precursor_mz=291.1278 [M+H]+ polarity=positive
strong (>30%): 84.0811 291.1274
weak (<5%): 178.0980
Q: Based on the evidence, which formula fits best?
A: C14H18N4OS
Q: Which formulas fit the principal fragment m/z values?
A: 178.0980 C9H12N3O+, 84.0811 C5H10N+
Q: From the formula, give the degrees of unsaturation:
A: 8
Q: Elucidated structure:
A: O=C(NCc1ccsc1)c1ccn(C2CCCNC2)n1
Q: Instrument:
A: Bruker timsTOF Pro 2
Q: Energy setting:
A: 20 eV
Q: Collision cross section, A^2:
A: 175.0
